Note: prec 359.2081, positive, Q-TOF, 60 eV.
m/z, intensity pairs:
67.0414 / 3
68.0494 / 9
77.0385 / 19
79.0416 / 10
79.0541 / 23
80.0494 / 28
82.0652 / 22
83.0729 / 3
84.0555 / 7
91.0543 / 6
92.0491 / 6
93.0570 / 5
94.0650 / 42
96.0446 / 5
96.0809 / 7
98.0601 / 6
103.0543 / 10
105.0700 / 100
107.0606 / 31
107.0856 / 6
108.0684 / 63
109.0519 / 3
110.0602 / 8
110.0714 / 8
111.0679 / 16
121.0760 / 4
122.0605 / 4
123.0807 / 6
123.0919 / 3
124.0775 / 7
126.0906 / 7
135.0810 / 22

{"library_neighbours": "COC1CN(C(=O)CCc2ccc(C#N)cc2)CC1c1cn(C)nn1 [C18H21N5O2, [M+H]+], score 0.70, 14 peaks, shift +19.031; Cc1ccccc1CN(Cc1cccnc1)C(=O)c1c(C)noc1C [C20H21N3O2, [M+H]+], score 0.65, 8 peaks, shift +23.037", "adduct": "[M+H]+", "neutral_mass": "358.2005", "formula": "C19H26N4O3", "groups": "amide, methoxy, benzene ring, pyrrolidine", "smiles": "COC1CN(C(=O)CCOc2cccc(C)c2C)CC1c1cn(C)nn1"}
